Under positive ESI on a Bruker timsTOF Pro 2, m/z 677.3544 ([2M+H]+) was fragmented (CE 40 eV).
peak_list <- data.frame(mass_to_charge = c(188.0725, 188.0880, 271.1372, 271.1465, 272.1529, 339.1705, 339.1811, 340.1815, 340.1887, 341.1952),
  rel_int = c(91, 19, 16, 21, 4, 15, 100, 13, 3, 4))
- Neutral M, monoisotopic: 338.1743
- Formula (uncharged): C19H22N4O2
- Ion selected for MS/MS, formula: C38H45N8O4+
- Which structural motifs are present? amide; benzene ring; pyrrolidine; pyrazole
- Structure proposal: CC(=O)N1CCc2cc(C(=O)N3CCCC3Cn3cccn3)ccc21
